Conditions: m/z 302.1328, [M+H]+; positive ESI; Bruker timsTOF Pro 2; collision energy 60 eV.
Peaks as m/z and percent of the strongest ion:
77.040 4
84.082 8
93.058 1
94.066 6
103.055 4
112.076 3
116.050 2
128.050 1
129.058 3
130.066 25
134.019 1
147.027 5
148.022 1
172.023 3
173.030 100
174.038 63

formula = C16H19N3OS
smiles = O=C(NC(c1ccccc1)c1nccs1)C1CCNCC1
